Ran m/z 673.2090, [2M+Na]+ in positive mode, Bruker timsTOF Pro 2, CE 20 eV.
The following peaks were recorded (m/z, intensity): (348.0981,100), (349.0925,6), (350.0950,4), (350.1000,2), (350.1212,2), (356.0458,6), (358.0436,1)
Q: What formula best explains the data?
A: C14H19N3O4S
